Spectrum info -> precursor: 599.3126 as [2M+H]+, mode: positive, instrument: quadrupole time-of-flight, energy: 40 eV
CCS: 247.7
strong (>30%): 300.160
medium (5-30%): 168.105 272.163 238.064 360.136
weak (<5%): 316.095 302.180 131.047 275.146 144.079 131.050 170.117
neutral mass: 299.1521
formula: C18H21NO3
fragments: 300.160 C18H22NO3+, 272.163 C17H22NO2+
smiles: O=C(O)C1CC2CCCCC2N1C(=O)C1Cc2ccccc21
